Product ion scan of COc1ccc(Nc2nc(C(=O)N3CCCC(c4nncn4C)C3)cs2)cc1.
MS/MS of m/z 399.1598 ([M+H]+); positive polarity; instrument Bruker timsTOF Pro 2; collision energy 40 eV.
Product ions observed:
M/Z: 81.045, 120.044, 134.061, 138.105, 150.103, 150.109, 164.018, 165.024, 165.115, 167.129, 190.021, 193.107, 205.044, 233.038, 251.048, 399.163
Height: 4, 6, 6, 4, 15, 5, 6, 5, 6, 8, 10, 4, 56, 100, 3, 5
annotation: C4H5N2+, C7H6NO+, -, -, C8H12N3+, -, C8H6NOS+, -, C8H13N4+, C8H15N4+, -, C9H13N4O+, C10H9N2OS+, -, -, C19H23N6O2S+
CCS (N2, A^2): 196.1
